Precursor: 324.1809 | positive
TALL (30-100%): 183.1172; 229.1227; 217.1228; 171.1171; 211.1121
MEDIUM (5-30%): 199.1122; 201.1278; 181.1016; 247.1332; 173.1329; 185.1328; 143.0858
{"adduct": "[M+NH4]+", "neutral_mass": "306.1467", "formula": "C17H22O5", "fragments": "229.1227 C15H17O2+; 217.1228 C14H17O2+; 183.1172 C14H15+", "class": "Terpene lactones", "np_class": "Terpenoids / Sesquiterpenoids / Germacrane sesquiterpenoids", "name": "Perymeniolide", "smiles": "C=C1C(=O)OC2C=C(COC(C)=O)CCC=C(CO)CCC12", "reported_from": "Perymenium mendezii, Dicoma tomentosa, Dicoma schinzii, Dicoma capensis", "instrument": "Orbitrap ID-X", "collision_energy": "15% (normalized)"}
